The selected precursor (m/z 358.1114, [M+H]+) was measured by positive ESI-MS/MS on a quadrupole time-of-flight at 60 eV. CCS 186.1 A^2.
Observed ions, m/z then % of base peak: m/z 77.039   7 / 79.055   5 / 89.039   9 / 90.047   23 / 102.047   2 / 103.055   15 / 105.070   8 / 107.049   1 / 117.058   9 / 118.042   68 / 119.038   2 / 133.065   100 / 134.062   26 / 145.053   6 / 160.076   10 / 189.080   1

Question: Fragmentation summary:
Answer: 160.076 C10H10NO+, 103.055 C8H7+, 90.047 C7H6+
Question: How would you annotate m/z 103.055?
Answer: C8H7+
Question: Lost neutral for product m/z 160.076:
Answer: C9H10O3S
Question: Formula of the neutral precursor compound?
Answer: C19H19NO4S
Question: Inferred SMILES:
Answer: COc1ccc(-c2nc(CS(=O)(=O)c3ccc(C)cc3C)co2)cc1
